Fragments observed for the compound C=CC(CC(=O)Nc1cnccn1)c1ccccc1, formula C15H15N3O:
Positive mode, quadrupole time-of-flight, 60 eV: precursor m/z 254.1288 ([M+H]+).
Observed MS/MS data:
65.039:5 69.045:24 79.029:24 91.054:80 96.056:70 115.055:100 117.070:30
Ion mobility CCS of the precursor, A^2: 161.7
